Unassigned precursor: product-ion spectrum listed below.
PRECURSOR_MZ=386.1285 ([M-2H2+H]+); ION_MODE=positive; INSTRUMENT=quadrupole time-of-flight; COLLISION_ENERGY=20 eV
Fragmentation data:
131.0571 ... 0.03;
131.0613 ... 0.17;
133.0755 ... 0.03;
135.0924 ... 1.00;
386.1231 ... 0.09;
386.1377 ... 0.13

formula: C18H23N5O3S
smiles: CN(Cc1cn2c(n1)CCCC2)S(=O)(=O)c1ccc2c(c1)n(C)c(=O)n2C
